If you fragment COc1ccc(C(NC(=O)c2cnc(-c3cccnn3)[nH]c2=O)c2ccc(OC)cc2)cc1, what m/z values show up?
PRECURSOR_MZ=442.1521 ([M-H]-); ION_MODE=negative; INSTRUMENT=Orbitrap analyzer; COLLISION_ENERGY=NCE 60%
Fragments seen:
strong (>30%): 65.0140 [C3HN2-] 120.0450 144.0437 [C7H4N4-] 172.0386 [C8H4N4O-] 173.0463 [C8H5N4O-] 226.0865 [C14H12NO2-]
medium (5-30%): 41.9981 [CNO-] 95.0247 [C4H3N2O-] 118.0295 119.0246 120.0199 [C5H2N3O-] 160.0385 198.0415 [C9H4N5O-] 210.0553 211.0632 212.0710 216.0519 [C9H6N5O2-] 320.0776 [C16H10N5O3-]
weak (<5%): 50.0032 93.0342 [C6H5O-]
